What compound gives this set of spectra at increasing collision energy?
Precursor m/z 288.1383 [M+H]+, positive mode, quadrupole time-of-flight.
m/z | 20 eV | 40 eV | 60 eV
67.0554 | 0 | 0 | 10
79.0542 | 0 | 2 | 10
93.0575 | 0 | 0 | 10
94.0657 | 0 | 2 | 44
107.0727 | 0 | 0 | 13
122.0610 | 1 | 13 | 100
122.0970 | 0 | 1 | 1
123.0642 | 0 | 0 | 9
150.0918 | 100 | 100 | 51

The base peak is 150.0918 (C9H12NO+) when the collision energy is low and 122.0610 (C7H8NO+) when it is high.
Question: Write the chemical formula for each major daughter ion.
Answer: 150.0918 C9H12NO+; 122.0610 C7H8NO+; 107.0727 C7H9N+; 94.0657 C6H8N+; 79.0542 C6H7+
Question: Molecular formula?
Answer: C12H21N3O3S
Question: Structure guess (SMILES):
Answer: CCn1c(C)cc(C(=O)NCC(C)S(N)(=O)=O)c1C
